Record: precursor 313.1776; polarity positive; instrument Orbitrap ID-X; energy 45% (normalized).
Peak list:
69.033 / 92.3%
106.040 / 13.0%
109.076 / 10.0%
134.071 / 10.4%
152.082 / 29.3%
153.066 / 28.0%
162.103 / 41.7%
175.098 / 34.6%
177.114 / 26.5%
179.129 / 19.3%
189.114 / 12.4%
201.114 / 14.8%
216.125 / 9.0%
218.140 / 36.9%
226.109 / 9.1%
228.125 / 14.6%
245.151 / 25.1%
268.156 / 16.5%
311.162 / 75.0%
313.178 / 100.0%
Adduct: [M+H]+
Neutral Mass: 312.1699
Candidate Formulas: C13H29FN2OS2 (-0.7 ppm), C18H23F3O (+0.7 ppm), C16H20N6O (+1.5 ppm), C14H25N4O2P (-3.8 ppm); 15 CHNOPSFCl formulas within 5 ppm
Formula: C16H20N6O
Fragments: 245.151 C12H17N6+, 228.125 C12H14N5+, 226.109 C12H12N5+, 162.103 C9H12N3+, 152.082 C7H10N3O+, 134.071 C7H8N3+, 106.040 C5H4N3+, 69.033 C4H5O+
Groups: amide; piperidine; pyrazole; pyrimidine
Smiles: O=C(Nc1cnn(-c2ncncc2N2CCCCC2)c1)C1CC1
Name: N-{1-[5-(PIPERIDIN-1-YL)PYRIMIDIN-4-YL]-1H-PYRAZOL-4-YL}CYCLOPROPANECARBOXAMIDE
